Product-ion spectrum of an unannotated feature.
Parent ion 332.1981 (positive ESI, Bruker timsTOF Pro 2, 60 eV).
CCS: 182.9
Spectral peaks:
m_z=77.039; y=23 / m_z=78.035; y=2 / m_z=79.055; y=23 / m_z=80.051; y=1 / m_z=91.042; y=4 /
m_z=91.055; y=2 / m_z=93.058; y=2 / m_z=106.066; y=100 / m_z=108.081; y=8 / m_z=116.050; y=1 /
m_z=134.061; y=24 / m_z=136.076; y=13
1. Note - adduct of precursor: [M+H]+
2. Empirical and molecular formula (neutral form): C18H25N3O3
3. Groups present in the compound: amide; pyridine; piperidine
4. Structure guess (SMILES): Cc1ccc(C(=O)N2CCC(C3OCCC3C(N)=O)CC2)c(C)n1
